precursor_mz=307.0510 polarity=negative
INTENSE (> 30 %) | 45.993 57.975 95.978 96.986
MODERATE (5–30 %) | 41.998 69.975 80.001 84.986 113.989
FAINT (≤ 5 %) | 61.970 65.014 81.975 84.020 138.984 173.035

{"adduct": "[M-H]-", "formula": "C12H12N4O4S", "fragments": "113.989 C3H2N2OS-; 96.986 C3HN2S-; 95.978 C3N2S-; 84.986 C2HN2S-; 45.993 NO2-; 41.998 CNO-", "diagnostic_ions": "41.998 = cyanate", "rdbe": "9", "class": "Azoles / Thiazoles", "smiles": "c1cc(OC)ccc1CNC(=O)Nc1ncc([N+](=O)[O-])s1", "name": "AR-A014418", "instrument": "Orbitrap ID-X", "collision_energy": "60% (normalized)"}
